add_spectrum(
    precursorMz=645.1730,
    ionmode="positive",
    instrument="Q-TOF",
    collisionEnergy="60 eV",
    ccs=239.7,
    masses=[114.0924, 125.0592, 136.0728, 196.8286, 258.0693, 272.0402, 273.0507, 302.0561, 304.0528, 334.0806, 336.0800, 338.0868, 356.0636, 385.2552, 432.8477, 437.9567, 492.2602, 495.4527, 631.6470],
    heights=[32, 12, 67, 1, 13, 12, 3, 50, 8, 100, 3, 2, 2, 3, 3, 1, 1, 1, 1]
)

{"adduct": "[2M+Na]+", "formula": "C15H18ClNO4", "rdbe": "7", "groups": "carboxylic acid, amide, methoxy, benzene ring, pyrrolidine, aryl chloride", "smiles": "COCC1(C(=O)O)CCCN1C(=O)c1cccc(Cl)c1C"}
